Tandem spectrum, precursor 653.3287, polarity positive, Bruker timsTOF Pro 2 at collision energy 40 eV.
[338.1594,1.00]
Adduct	[2M+Na]+
Formula	C16H21N5O2
Fragments	338.1594 C16H21N5NaO2+
